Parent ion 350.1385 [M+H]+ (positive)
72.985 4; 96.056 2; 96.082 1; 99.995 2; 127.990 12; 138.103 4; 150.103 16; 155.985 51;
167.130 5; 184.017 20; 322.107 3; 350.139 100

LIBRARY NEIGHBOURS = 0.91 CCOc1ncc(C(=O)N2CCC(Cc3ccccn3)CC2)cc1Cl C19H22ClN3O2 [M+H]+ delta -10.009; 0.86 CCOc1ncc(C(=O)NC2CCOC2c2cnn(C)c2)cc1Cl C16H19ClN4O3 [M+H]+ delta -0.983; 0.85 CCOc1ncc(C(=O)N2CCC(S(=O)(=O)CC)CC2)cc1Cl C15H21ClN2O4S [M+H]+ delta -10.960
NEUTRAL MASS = 349.1306
FORMULA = C16H20ClN5O2
PRECURSOR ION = C16H21ClN5O2+
SMILES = C(C)Oc1ncc(C(=O)NCc2nnc3n2CCCCC3)cc1Cl
INSTRUMENT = Bruker timsTOF Pro 2
COLLISION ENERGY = 20/40/60 eV combined
CCS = 190.6
